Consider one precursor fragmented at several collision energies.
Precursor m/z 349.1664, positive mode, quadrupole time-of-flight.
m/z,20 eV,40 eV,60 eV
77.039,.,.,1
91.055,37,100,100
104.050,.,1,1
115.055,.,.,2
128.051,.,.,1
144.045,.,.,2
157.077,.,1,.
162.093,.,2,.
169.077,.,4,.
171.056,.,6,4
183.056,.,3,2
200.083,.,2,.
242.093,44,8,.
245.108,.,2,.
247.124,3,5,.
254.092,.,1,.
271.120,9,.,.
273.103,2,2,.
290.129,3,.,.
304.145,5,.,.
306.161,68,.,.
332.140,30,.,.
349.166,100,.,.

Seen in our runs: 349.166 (C20H21N4O2+) tops the low-energy scan, 91.055 (C7H7+) tops the high-energy scan.
{"adduct": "[M+H]+", "fragments": "332.140 C20H18N3O2+; 306.161 C19H20N3O+; 242.093 C13H12N3O2+; 91.055 C7H7+", "formula": "C20H20N4O2", "smiles": "CN(Cc1ccccc1)C(=O)Cn1cc(C(N)=O)c(-c2ccccc2)n1"}
